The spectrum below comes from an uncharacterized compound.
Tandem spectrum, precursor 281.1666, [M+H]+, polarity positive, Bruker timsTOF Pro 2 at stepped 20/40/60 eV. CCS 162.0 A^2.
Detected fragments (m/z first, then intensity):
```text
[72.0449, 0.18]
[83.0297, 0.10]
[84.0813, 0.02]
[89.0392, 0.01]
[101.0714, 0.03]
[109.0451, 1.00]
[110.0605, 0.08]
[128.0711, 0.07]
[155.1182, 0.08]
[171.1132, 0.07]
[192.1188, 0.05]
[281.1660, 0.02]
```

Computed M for [M+H]+: 281.1666 - 1.0073 = 280.1593
Of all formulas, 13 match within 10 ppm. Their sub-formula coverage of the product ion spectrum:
C15H21FN2O2 +2.2 ppm, 100%
C8H18F2N8O +7.7 ppm, 32%
C10H24N4O3S +8.6 ppm, 29%
Going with C15H21FN2O2 here - most fragments fit it, +2.2 ppm off, RDBE 6.
Breaking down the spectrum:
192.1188 C12H15FN+, loss of C3H7NO2
171.1132 C8H15N2O2+, loss of C7H7F
155.1182 C8H15N2O+, loss of C7H7FO
128.0711 C6H10NO2+, loss of C9H12FN
110.0605 C6H8NO+, loss of C9H14FNO
109.0451 C7H6F+, loss of C8H16N2O2; fluorobenzyl
72.0449 C3H6NO+, loss of C12H16FNO
Annotated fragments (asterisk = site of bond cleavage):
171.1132 *OC1CCN(C(=O)N(C)C)CC1
155.1182 *C1CCN(C(=O)N(C)C)CC1
128.0711 *OC1CCN(C(*)=O)CC1
110.0605 *C(=O)N1CCC(*)CC1
Pretty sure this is 4-[(4-fluorophenyl)methoxy]-N,N-dimethylpiperidine-1-carboxamide, C15H21FN2O2, SMILES CN(C)C(=O)N1CCC(OCc2ccc(F)cc2)CC1.
